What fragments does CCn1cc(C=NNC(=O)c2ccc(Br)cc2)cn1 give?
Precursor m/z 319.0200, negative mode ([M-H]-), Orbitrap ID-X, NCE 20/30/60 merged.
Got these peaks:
m/z & intensidade \\
41.9980 & 33 \\
64.0061 & 6 \\
65.0139 & 7 \\
67.0295 & 3 \\
78.9182 & 42 \\
90.0091 & 8 \\
92.0247 & 39 \\
95.0608 & 8 \\
105.0326 & 2 \\
108.0196 & 4 \\
120.0560 & 10 \\
122.0717 & 4 \\
163.0616 & 11 \\
197.9549 & 22 \\
246.9501 & 32 \\
263.9767 & 3 \\
319.0187 & 100 \\
